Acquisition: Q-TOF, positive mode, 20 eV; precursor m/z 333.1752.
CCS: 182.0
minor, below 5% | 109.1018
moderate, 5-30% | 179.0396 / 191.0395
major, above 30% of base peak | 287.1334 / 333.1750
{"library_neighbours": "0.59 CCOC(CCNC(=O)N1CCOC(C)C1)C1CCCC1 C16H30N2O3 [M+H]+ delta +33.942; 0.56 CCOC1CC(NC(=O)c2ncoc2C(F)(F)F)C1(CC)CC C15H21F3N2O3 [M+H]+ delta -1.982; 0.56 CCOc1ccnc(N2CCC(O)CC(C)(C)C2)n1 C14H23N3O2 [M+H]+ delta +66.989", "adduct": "[M+H]+", "formula": "C17H24N4OS", "fragments": "287.1334 C15H19N4S+, 191.0395 C8H7N4S+, 179.0396 C7H7N4S+", "smiles": "CCOC(CCNc1nnc(-c2ccccn2)s1)C1CCCC1"}
